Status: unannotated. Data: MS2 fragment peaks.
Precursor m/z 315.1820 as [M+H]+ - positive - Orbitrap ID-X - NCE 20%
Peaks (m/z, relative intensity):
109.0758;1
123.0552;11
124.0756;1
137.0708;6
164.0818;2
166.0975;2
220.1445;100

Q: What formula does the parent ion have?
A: C17H23N4O2+
Q: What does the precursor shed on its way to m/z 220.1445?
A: C5H5NO
Q: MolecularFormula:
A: C17H22N4O2
Q: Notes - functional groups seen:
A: amide, pyridine, piperidine, pyrazole
Q: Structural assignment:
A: Cc1cc(C(=O)N2CCCC(COc3ccncc3)C2)n(C)n1
